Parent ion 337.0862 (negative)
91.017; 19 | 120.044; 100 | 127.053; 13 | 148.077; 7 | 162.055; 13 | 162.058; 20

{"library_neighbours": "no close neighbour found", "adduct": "[M-H]-", "formula": "C15H18N2O5S", "smiles": "COc1ccc(CNC(=O)C2CSCN2C(C)=O)cc1C(=O)O", "instrument": "Bruker timsTOF Pro 2", "collision_energy": "60 eV", "ccs": "197.0"}
